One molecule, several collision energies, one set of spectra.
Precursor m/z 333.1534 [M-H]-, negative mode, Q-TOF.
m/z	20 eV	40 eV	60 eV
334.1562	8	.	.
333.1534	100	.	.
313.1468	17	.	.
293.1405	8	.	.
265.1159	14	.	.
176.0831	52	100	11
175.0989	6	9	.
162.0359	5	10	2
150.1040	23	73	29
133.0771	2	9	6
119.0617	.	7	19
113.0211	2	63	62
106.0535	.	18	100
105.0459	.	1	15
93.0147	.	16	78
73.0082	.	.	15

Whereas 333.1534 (C17H19F2N4O-) is the most intense fragment under gentle conditions, 106.0535 (C6H6N2-) prevails under harsh ones.
Fragment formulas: 313.1468 C17H18FN4O-; 265.1159 C14H15F2N2O-; 176.0831 C9H10N3O-; 162.0359 C9H5FNO-; 150.1040 C8H12N3-; 119.0617 C7H7N2-; 113.0211 C6H3F2-; 106.0535 C6H6N2-. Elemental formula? C17H20F2N4O. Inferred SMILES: C1CCN(C(=O)NC(C)c2cccc(F)c2F)C(c2cn[nH]c2)C1.
